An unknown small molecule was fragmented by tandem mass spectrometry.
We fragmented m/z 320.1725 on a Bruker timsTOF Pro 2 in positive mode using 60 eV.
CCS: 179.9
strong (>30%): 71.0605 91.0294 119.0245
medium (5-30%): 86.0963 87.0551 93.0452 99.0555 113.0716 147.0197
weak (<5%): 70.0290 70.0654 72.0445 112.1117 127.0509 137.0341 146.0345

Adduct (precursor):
[M+H]+
What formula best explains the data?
C15H21N5O3
Assigned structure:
CC(C)CC1C(=O)NCCN1C(=O)Nc1cccc(C(N)=O)n1
